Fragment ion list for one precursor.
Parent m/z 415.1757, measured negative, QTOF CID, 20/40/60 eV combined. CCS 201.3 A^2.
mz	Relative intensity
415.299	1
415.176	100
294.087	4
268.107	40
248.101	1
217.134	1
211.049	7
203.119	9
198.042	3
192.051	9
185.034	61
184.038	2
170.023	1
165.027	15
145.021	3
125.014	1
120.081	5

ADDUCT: [M-H]-
NEUTRAL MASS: 416.1824
PRECURSOR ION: C22H22F3N4O-
FRAGMENTS: 294.087 C14H11F3N3O-; 268.107 C13H13F3N3-; 211.049 C10H6F3N2-; 203.119 C12H15N2O-; 192.051 C10H6F2N2-; 185.034 C8H4F3N2-; 165.027 C8H3F2N2-; 120.081 C8H10N-
FORMULA: C22H23F3N4O
RDBE: 12
GROUPS: amide, tertiary amine, aniline nitrogen, nitrile, benzene ring, piperazine, trifluoromethyl
NAME: 2-{4-[2-cyano-4-(trifluoromethyl)phenyl]piperazin-1-yl}-N-(2,6-dimethylphenyl)acetamide
SMILES: Cc1cccc(C)c1NC(=O)CN1CCN(c2ccc(C(F)(F)F)cc2C#N)CC1
